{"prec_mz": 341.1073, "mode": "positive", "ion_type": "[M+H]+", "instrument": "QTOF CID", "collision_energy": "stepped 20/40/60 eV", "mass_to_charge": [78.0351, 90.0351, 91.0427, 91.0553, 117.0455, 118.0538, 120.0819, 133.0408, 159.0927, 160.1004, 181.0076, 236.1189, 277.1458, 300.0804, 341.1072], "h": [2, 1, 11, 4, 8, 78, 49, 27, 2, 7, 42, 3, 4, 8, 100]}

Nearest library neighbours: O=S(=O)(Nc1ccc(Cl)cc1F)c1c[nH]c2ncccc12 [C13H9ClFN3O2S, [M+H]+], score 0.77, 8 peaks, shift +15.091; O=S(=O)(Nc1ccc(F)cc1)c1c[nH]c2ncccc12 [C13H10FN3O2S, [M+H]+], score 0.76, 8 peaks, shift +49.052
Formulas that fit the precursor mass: C17H16N4O2S (+1.8 ppm), C14H23ClFO4P (-1.8 ppm), C10H13FN10OS (+6.4 ppm), C13H18F2O8 (+9.0 ppm); 90 CHNOPSFCl formulas within 10 ppm
Proposed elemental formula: C17H16N4O2S
Annotate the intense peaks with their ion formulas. 181.0076 C7H5N2O2S+; 120.0819 C8H10N+; 118.0538 C7H6N2+
Q: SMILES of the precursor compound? c1(N(CCC#N)S(=O)(=O)c2c[nH]c3ncccc23)cccc(C)c1
What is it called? N-(2-cyanoethyl)-N-(3-methylphenyl)-1H-pyrrolo[2,3-b]pyridine-3-sulfonamide
